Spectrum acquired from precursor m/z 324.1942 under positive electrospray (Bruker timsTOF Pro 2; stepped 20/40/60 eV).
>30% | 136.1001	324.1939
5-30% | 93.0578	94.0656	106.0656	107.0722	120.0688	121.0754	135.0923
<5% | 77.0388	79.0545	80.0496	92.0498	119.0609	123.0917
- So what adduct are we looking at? [M+H]+
- Neutral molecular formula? C17H21N7
- Elucidated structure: Cc1cc(C)n(-c2cncc(NCc3ccnc(N(C)C)c3)n2)n1
